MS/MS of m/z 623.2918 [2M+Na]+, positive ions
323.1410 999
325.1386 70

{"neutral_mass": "300.1508", "formula": "C14H24N2O3S", "instrument": "Bruker timsTOF Pro 2", "collision_energy": "40 eV", "ccs": "259.9"}
